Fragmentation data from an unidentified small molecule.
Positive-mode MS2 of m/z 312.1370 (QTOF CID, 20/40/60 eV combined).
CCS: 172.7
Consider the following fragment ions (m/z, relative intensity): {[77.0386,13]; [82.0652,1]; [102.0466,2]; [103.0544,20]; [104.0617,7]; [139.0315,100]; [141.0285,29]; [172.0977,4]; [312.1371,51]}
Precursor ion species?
[M+H]+
Neutral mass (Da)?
311.1288
Identify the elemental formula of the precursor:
C16H23ClNO3+
For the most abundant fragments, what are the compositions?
172.0977 C8H14NO3+, 139.0315 C8H8Cl+, 104.0617 C8H8+, 103.0544 C8H7+, 77.0386 C6H5+
Which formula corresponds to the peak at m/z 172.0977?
C8H14NO3+
What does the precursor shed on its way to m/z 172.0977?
C8H9Cl
Which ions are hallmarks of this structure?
77.0386 = phenyl
Formula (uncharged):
C16H22ClNO3
Rings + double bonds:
6
Which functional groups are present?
ester, alcohol, methoxy, tertiary amine, benzene ring, piperidine, aryl chloride
SMILES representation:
COC(=O)C(O)C1CCN(Cc2ccc(Cl)c(C)c2)CC1
